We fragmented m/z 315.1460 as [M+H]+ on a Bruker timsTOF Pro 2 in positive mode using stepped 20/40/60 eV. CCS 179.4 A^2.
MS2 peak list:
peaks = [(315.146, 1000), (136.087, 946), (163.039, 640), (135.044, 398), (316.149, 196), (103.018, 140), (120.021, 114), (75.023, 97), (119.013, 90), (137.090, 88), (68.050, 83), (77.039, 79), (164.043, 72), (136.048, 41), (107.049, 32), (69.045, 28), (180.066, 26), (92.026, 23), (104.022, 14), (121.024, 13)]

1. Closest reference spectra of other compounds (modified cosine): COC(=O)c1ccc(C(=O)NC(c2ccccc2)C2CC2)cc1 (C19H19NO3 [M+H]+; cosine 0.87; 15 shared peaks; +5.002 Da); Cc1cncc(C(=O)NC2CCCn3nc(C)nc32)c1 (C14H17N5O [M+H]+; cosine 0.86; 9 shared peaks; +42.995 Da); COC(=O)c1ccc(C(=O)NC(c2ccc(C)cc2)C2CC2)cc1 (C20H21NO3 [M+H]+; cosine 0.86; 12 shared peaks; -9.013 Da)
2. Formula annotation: C16H18N4O3
3. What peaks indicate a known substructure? 77.039 = phenyl
4. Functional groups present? ester, amide, methoxy, benzene ring
5. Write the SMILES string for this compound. COC(=O)c1cccc(C(=O)NC2CCCn3nc(C)nc32)c1
